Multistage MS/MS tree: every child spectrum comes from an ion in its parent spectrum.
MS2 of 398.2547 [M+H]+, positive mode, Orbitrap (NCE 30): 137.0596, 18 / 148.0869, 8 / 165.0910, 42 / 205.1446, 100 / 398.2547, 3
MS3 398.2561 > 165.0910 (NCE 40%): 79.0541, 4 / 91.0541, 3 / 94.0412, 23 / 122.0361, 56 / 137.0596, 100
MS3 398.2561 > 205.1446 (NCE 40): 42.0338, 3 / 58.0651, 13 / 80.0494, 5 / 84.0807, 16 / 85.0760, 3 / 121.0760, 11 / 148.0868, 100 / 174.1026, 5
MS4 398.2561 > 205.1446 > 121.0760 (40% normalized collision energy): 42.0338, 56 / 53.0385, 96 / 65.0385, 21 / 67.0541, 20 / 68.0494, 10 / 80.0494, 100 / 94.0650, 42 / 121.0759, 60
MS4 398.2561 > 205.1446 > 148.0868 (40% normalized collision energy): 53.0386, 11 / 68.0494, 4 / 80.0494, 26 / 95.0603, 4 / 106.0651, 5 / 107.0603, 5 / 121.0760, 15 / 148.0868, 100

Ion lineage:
C22H32N5O2+ -(C12H19N5)-> C10H13O2+
C22H32N5O2+ -(C11H15NO2)-> C11H17N4+ -(C4H8N2)-> C7H9N2+
C22H32N5O2+ -(C11H15NO2)-> C11H17N4+ -(C3H7N)-> C8H10N3+
{"formula": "C22H31N5O2", "class": "Organoheterocyclic compounds > Diazinanes > Piperazines", "smiles": "CCOc1ccc(CN2CCc3nc(N4CCN(C)CC4)ncc3C2)cc1OC", "name": "1-{6-[(4-ETHOXY-3-METHOXYPHENYL)METHYL]-5H,6H,7H,8H-PYRIDO[4,3-D]PYRIMIDIN-2-YL}-4-METHYLPIPERAZINE"}
